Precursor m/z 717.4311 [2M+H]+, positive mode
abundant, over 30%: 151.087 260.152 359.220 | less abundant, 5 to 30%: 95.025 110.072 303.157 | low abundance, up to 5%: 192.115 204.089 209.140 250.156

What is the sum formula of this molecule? C18H26N6O2
2D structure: COC1CC(c2nnc3n2CCC3)N(C(=O)c2cnn(C(C)(C)C)c2)C1
Which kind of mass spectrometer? Bruker timsTOF Pro 2
Collision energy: 60 eV
Collision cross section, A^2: 262.9
